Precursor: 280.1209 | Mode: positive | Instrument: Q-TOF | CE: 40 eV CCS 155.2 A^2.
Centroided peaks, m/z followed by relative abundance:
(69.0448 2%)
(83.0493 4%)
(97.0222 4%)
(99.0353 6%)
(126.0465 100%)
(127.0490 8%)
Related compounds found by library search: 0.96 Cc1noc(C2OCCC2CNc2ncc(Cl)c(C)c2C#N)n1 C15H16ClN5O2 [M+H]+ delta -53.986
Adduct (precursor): [M+H]+
Provide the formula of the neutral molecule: C12H14FN5O2
Proposed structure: Cc1noc(C2OCCC2CNc2ncc(F)cn2)n1
